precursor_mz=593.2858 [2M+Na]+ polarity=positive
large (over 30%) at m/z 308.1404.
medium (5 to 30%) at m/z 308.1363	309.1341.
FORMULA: C16H19N3O2
INSTRUMENT: Bruker timsTOF Pro 2
COLLISION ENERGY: 20 eV
CCS: 236.6
